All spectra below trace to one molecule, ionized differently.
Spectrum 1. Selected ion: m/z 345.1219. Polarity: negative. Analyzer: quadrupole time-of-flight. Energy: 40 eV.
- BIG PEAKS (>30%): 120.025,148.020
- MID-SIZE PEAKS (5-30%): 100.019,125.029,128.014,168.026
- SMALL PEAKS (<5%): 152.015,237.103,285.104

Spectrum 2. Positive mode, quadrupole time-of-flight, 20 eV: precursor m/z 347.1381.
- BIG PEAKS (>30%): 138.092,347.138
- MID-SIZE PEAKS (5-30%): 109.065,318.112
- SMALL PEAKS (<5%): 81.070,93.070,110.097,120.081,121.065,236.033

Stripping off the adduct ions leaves 346.1292 from 345.1219 as [M-H]-; 346.1308 from 347.1381 as [M+H]+.
Formula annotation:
C16H18F4N2O2
What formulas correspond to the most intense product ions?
from the [M-H]- precursor, 168.026 C8H4F2NO-; 148.020 C8H3FNO-; 128.014 C8H2NO-; 125.029 C6H4FNO-; 120.025 C7H3FN-
Give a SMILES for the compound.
O=C(Nc1ccc(F)cc1OCC(F)(F)F)C1CC12CCNCC2
